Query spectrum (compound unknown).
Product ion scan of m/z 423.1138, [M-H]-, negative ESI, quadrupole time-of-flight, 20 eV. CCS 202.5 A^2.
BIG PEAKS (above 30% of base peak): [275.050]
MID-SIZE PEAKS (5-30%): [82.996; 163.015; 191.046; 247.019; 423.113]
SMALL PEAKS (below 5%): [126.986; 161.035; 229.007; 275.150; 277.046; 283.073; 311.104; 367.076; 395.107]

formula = C21H20N4O4S
smiles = C#CCCC1(CCC(=O)Nc2cc3c(cc2NC(=O)c2cccs2)OCCO3)N=N1
